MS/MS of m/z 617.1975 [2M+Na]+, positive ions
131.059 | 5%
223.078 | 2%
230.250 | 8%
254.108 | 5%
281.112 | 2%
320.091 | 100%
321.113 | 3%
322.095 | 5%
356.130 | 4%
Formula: C14H19NO4S
Smiles: CCC1CN(S(=O)(=O)c2ccc3c(c2)CCO3)CCO1
Instrument: Bruker timsTOF Pro 2
Collision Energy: stepped 20/40/60 eV
Ccs: 257.6
